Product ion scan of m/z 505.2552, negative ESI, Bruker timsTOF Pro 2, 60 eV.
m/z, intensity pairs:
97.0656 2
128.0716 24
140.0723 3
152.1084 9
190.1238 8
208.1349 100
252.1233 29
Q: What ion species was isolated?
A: [2M-H]-
Q: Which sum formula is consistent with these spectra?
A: C13H19NO4
Q: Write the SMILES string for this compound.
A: O=C(O)C1CCCN(C(=O)C2CC3CCC2O3)C1
